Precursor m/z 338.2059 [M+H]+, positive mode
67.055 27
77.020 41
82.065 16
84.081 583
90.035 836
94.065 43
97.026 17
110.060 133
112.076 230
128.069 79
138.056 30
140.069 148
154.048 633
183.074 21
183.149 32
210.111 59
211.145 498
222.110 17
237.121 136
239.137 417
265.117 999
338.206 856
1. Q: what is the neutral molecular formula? C15H26F3N3O2
2. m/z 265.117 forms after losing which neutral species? C4H11N
3. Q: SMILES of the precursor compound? CC(C)CNC(=O)N1CCCC(C(=O)N(C)CCC(F)(F)F)C1
4. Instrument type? Bruker timsTOF Pro 2
5. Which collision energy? 20/40/60 eV combined
6. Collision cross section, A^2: 176.3
